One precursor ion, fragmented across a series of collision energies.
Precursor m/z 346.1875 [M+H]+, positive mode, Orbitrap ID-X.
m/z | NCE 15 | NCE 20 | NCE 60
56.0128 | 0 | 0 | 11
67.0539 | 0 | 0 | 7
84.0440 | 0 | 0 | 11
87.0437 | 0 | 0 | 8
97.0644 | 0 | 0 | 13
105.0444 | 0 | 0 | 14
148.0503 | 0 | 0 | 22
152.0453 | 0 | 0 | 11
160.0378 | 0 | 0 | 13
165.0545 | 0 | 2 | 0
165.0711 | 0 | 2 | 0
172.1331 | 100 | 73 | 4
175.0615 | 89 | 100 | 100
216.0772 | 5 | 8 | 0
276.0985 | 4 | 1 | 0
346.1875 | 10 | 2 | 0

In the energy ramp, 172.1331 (C9H18NO2+) starts as the base peak and 175.0615 (C8H7N4O+) ends as it.
Q: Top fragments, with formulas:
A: 175.0615 C8H7N4O+, 172.1331 C9H18NO2+, 160.0378 C7H4N4O+, 105.0444 C6H5N2+, 97.0644 C6H9O+, 84.0440 C4H6NO+, 56.0128 C2H2NO+
Q: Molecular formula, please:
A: C17H23N5O3
Q: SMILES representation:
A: c1cnc2cc(C)nn2c1NC(=O)N1CC(C)OC2(CCOCC2)C1
Q: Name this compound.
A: 2-methyl-N-{2-methylpyrazolo[1,5-a]pyrimidin-7-yl}-1,9-dioxa-4-azaspiro[5.5]undecane-4-carboxamide
